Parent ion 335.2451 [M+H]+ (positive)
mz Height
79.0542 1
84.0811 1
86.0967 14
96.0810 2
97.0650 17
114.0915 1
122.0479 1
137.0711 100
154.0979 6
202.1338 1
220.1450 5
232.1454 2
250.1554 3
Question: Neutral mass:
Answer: 334.2369
Question: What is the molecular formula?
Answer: C18H30N4O2
Question: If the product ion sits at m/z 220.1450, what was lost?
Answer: C6H13NO
Question: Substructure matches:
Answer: amide; tertiary amine; piperidine; pyrazole
Question: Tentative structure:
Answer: CC(C)c1cc(C(=O)NCC2(N3CCCCC3)CCOCC2)n[nH]1
Question: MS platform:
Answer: Bruker timsTOF Pro 2
Question: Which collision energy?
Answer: 40 eV
Question: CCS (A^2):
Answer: 185.8
